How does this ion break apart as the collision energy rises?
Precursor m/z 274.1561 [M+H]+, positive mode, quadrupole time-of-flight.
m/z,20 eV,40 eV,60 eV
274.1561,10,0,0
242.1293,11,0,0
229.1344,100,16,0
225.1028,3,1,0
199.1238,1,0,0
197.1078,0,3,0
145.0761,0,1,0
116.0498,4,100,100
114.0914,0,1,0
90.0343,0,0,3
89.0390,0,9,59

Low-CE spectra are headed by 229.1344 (C14H17N2O+); high-CE spectra are headed by 116.0498 (C8H6N+).
Question: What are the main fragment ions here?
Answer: 242.1293 C14H16N3O+, 229.1344 C14H17N2O+, 116.0498 C8H6N+, 89.0390 C7H5+
Question: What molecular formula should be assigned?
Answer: C15H19N3O2
Question: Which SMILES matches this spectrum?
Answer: COCC1(C(N)=O)CCCN1Cc1ccc(C#N)cc1
